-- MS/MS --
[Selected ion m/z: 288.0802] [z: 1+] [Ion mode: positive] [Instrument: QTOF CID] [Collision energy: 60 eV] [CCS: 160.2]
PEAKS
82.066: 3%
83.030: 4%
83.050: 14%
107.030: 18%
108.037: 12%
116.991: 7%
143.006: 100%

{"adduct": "[M+H]+", "formula": "C13H15ClFNO3", "smiles": "O=C(Cc1c(F)cccc1Cl)NCC1(O)CCOC1"}
